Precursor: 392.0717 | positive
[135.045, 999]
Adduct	[M+H]+
Neutral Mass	391.0638
Candidate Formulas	C17H14FN3O5S (+1.5 ppm), C14H18ClF4NO3S (+3.1 ppm), C18H15FNO6P (+5.9 ppm), C21H14NO5P (+8.9 ppm); 185 CHNOPSFCl formulas within 10 ppm
Formula	C17H14FN3O5S
Smiles	COc1ccc(C(=O)Oc2cc(N)n(S(=O)(=O)c3cccc(F)c3)n2)cc1
Instrument	Bruker timsTOF Pro 2
Collision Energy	20 eV
Ccs	266.5
